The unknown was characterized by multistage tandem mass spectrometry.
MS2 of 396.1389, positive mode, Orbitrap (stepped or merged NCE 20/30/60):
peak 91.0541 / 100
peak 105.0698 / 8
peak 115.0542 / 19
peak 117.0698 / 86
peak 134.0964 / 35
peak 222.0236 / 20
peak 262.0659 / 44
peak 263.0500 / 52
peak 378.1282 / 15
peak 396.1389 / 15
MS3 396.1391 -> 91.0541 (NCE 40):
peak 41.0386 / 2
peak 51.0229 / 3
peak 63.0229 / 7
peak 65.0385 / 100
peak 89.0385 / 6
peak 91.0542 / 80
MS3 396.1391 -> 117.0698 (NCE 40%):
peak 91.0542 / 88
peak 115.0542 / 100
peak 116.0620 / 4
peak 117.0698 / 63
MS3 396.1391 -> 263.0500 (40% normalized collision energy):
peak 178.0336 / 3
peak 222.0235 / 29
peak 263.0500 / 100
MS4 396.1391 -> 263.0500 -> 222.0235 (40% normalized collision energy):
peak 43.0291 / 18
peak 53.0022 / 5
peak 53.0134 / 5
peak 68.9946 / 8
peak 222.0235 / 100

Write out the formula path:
C16H17F3N7O2+ -(C9H10F3N7O2)-> C7H7+
C16H17F3N7O2+ -(C7H8F3N7O2)-> C9H9+
Q: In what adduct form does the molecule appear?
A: [M+H]+
Q: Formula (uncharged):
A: C16H16F3N7O2
Q: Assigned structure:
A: Cc1nc(C(=O)NC(CO)Cc2ccccc2)nn1-c1n[nH]c(C(F)(F)F)n1
